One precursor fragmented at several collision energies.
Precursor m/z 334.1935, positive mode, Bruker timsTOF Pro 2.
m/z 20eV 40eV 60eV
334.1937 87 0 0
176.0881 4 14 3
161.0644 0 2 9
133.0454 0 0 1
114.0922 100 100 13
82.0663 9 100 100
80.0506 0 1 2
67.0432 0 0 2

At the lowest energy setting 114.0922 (C6H12NO+) is the base peak; at the highest, 82.0663 (C5H8N+) is.
adduct	[M+H]+
fragments	176.0881 C11H11FN+, 114.0922 C6H12NO+, 82.0663 C5H8N+
formula	C18H24FN3O2
smiles	COC1CC(C(=O)NCCc2cn(C)c3cc(F)ccc23)N(C)C1
